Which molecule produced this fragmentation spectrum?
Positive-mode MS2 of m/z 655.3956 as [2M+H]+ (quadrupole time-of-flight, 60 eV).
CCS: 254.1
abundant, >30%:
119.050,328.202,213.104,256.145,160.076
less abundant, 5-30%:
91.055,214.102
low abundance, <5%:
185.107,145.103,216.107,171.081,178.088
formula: C19H25N3O2
smiles: Cc1cc(C)n(Cc2cccc(C(=O)N3CCOCC3(C)C)c2)n1
